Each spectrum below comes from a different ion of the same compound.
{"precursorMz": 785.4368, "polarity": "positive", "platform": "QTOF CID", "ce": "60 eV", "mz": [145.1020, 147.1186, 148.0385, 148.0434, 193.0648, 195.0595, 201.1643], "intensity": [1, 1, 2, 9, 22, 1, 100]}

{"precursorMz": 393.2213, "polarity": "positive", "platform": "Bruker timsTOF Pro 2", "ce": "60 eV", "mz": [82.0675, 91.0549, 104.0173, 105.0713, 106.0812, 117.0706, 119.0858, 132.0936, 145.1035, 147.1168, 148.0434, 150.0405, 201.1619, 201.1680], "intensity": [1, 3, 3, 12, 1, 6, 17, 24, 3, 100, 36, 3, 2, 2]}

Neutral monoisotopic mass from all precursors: 392.2148 from 785.4368 as [2M+H]+, 392.2140 from 393.2213 as [M+H]+.
1. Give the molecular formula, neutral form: C21H32N2O3S
2. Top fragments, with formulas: from the [2M+H]+ precursor, 201.1643 C15H21+, 148.0434 C5H10NO2S+
3. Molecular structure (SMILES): CC(C)(C)c1ccc(C2(NC(=O)CN3CCS(=O)(=O)CC3)CCCC2)cc1
4. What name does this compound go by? N-[1-(4-tert-butylphenyl)cyclopentyl]-2-(1,1-dioxo-1lambda6-thiomorpholin-4-yl)acetamide
